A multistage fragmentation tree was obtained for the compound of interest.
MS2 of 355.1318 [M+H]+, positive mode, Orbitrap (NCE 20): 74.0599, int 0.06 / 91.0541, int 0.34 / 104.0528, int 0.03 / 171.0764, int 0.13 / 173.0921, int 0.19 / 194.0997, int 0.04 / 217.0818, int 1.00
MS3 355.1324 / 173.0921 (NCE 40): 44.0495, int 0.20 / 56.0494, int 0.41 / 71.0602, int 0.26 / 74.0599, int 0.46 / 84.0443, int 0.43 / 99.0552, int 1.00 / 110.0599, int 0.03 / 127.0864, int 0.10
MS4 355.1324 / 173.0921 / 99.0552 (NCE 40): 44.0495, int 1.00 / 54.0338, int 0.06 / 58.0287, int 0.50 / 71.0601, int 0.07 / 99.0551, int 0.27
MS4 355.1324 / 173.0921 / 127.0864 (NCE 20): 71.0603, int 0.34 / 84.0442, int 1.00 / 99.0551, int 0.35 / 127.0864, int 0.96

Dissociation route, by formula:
C16H23N2O5S+, minus C9H10O2S gives C7H13N2O3+, minus C3H6O2 gives C4H7N2O+
C16H23N2O5S+, minus C9H10O2S gives C7H13N2O3+, minus CH2O2 gives C6H11N2O+
Formula	C16H22N2O5S
Smiles	CSCCC(NC(=O)OCc1ccccc1)C(=O)NC(C)C(=O)O
